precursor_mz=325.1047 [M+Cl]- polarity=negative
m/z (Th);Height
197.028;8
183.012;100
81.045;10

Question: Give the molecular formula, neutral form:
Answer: C12H17F3N4O
Question: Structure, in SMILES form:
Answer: Cc1cc(C(=O)NCC2CCN(CC(F)(F)F)C2)n[nH]1
Question: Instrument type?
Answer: Orbitrap ID-X
Question: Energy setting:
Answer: NCE 60%
